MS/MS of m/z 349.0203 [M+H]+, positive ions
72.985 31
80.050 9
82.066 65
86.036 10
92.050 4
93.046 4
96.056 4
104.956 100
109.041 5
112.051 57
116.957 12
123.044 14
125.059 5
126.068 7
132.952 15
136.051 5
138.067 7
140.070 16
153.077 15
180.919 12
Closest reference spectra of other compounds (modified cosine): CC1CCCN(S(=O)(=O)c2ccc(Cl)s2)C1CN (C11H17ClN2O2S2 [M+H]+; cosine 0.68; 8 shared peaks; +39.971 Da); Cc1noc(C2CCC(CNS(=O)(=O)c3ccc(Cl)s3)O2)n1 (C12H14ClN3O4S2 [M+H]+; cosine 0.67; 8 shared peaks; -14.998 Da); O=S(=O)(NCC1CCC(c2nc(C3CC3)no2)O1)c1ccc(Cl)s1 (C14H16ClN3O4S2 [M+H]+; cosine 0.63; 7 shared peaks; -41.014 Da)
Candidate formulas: C13H8ClF3N2O4 (+1.6 ppm), C17H8N4OS2 (-2.7 ppm), C11H7F3N4O4S (-2.8 ppm), C11H13ClN4O3S2 (+3.6 ppm); 146 CHNOPSFCl formulas within 10 ppm
Elemental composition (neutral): C11H13ClN4O3S2
Top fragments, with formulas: 180.919 C4H2ClO2S2+, 153.077 C6H9N4O+, 116.957 C4H2ClS+, 112.051 C4H6N3O+, 82.066 C5H8N+
Precursor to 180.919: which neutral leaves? C7H12N4O
Groups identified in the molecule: sulfonamide; piperidine; thiophene; aryl chloride
Can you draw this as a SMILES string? O=c1nc(C2CCN(S(=O)(=O)c3ccc(Cl)s3)CC2)[nH][nH]1
What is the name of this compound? 5-{1-[(5-chlorothiophen-2-yl)sulfonyl]piperidin-4-yl}-2,3-dihydro-1H-1,2,4-triazol-3-one
MS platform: Bruker timsTOF Pro 2
Which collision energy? 60 eV
Collision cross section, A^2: 174.5
